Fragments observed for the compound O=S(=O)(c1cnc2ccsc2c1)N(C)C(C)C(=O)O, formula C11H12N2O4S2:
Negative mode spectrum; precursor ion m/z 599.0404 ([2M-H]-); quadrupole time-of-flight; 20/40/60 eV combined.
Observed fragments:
High:
134.007 [C7H4NS-]; 197.968 [C7H4NO2S2-]; 299.017 [C11H11N2O4S2-]
Mid:
163.034
Low:
150.001
